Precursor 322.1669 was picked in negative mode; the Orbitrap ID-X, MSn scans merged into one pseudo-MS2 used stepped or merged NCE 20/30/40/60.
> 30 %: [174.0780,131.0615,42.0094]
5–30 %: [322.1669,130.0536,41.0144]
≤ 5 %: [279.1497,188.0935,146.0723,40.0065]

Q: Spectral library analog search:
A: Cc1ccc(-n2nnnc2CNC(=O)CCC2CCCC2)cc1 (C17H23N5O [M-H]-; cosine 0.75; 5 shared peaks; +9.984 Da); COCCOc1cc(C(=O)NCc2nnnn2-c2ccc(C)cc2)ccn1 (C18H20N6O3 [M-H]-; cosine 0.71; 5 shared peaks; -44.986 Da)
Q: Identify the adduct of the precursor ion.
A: [M-H]-
Q: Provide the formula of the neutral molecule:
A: C18H21N5O
Q: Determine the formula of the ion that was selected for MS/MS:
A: C18H20N5O-
Q: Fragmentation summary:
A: 174.0780 C8H8N5-
Q: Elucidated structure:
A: Cc1ccc(-n2nnnc2NCC(O)c2cc(C)cc(C)c2)cc1
